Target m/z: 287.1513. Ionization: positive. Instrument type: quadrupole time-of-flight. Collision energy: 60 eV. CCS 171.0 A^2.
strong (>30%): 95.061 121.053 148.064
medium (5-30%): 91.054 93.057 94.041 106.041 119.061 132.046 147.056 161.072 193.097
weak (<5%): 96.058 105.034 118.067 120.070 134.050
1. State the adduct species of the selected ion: [M+H]+
2. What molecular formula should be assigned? C15H18N4O2
3. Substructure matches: methoxy, aniline nitrogen, benzene ring, pyrazole
4. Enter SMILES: COCCc1ccc2oc(NCc3c[nH]nc3C)nc2c1
